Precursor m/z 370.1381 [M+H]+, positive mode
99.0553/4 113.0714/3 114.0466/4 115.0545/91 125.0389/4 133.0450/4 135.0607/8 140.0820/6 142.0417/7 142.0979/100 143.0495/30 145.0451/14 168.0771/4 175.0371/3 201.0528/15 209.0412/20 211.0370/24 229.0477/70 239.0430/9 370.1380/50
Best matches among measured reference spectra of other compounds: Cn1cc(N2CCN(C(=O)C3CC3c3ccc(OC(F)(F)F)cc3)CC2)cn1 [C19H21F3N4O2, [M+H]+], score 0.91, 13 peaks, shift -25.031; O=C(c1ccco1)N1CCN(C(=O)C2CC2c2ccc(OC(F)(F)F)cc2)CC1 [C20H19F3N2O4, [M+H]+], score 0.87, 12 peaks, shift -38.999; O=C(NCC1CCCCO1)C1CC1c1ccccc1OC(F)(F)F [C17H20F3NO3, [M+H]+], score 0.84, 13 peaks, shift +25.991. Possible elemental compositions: C12H16FN9O4 (-0.3 ppm), C20H20FN3OS (-0.8 ppm), C17H18F3N3O3 (+2.2 ppm), C18H25FNO2PS (-5.3 ppm), C17H24ClN3O2S (+8.3 ppm); 93 CHNOPSFCl formulas within 10 ppm. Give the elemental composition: C17H18F3N3O3. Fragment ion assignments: 229.0477 C11H8F3O2+, 211.0370 C11H6F3O+, 143.0495 C10H7O+, 142.0979 C6H12N3O+, 115.0545 C9H7+. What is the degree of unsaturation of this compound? 9. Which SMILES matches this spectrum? C(F)(F)(F)Oc1ccc(C2CC2C(=O)N2CCN3C(=O)NCC3C2)cc1. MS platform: Bruker timsTOF Pro 2. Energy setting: stepped 20/40/60 eV. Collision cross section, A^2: 187.7.
